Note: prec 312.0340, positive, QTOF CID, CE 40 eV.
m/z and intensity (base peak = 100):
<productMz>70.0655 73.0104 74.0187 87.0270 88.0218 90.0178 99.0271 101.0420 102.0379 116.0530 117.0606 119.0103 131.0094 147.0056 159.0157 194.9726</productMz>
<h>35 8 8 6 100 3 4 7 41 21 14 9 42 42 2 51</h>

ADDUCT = [M+H]+
FORMULA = C11H12F3NO2S2
NAME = 2-methyl-4-(2,4,5-trifluorobenzenesulfonyl)thiomorpholine
SMILES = CC1CN(S(=O)(=O)c2cc(F)c(F)cc2F)CCS1
